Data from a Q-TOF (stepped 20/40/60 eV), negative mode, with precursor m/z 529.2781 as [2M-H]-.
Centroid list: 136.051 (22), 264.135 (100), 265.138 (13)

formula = C13H19N3O3
fragments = 264.135 C13H18N3O3-, 136.051 C6H6N3O-
groups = carboxylic acid, amide
name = 3-ethyl-3-[(6-methylpyridazin-3-yl)formamido]pentanoic acid
smiles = CCC(CC)(CC(=O)O)NC(=O)c1ccc(C)nn1
